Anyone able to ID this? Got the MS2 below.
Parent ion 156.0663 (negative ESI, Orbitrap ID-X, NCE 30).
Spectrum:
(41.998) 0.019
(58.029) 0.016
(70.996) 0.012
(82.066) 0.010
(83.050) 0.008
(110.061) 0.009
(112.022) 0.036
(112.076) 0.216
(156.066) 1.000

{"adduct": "[M-H]-", "formula": "C7H11NO3", "smiles": "O=C1CCCCC(C(=O)O)N1", "name": "7-oxoazepane-2-carboxylic acid"}
